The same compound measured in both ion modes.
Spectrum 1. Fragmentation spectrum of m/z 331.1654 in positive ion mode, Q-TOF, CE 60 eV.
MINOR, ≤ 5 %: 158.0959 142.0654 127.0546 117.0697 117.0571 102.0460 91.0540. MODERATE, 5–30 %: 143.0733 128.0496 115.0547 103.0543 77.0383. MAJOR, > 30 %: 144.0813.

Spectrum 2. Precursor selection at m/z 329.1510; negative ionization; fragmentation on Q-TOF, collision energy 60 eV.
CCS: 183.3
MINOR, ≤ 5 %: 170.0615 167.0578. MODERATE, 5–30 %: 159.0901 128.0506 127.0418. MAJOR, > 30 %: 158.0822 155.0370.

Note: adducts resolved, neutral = 330.1581 from 331.1654 as [M+H]+, 330.1583 from 329.1510 as [M-H]-.
Determine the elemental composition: C18H22N2O4
Assign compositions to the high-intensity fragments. from the [M-H]- precursor, 159.0901 C7H13NO3-, 158.0822 C7H12NO3-, 128.0506 C9H6N-, 127.0418 C6H7O3-
Proposed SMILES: O=C(O)CN(C(=O)Cc1cn(C)c2ccccc12)C1CCOCC1
